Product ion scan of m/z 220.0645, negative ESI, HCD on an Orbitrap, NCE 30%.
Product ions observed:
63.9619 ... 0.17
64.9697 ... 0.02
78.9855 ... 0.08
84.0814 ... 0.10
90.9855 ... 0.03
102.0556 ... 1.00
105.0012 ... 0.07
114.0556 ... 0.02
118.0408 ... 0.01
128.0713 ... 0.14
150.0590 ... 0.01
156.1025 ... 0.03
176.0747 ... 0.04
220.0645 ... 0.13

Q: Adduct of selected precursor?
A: [M-H]-
Q: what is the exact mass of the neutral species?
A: 221.0722
Q: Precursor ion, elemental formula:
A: C8H14NO4S-
Q: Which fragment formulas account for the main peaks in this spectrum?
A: 128.0713 C6H10NO2-; 102.0556 C4H8NO2-; 84.0814 C5H10N-; 78.9855 CH3O2S-; 63.9619 O2S-
Q: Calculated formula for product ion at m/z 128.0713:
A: C6H10NO2-
Q: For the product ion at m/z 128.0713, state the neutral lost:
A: C2H4O2S
Q: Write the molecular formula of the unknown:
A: C8H15NO4S
Q: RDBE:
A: 2
Q: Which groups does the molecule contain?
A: carboxylic acid; tertiary amine
Q: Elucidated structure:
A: CC(C)(C(=O)O)N1CCS(=O)(=O)CC1
